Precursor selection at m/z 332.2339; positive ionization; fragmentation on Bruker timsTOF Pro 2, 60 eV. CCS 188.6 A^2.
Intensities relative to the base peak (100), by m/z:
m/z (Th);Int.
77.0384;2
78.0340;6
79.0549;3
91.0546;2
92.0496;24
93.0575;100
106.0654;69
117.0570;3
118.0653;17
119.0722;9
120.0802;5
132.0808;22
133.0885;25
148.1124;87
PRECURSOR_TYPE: [M+H]+. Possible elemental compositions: C19H29N3O2 (+2.0 ppm), C14H30ClN7 (+4.5 ppm), C14H29F4N3O (+5.9 ppm), C14H27F2N7 (-9.0 ppm); 13 CHNOPSFCl formulas within 10 ppm. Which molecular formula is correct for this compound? C19H29N3O2. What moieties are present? urea; pyridine. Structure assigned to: 3-(2-cyclopropyloxan-4-yl)-1-[3-methyl-1-(pyridin-2-yl)butyl]urea. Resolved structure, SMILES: C(CC(C)C)(NC(=O)NC1CCOC(C2CC2)C1)c1ccccn1.
